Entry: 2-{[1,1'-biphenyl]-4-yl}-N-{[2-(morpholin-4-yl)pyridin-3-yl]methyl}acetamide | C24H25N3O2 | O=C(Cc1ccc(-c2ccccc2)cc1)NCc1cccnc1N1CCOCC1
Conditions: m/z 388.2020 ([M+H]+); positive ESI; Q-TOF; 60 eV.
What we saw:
121.077:1000 [C7H9N2+]
92.050:599 [C6H6N+]
149.072:356 [C8H9N2O+]
133.077:356 [C8H9N2+]
167.086:243 [C13H11+]
177.103:173 [C10H13N2O+]
149.108:159 [C9H13N2+]
165.103:151 [C9H13N2O+]
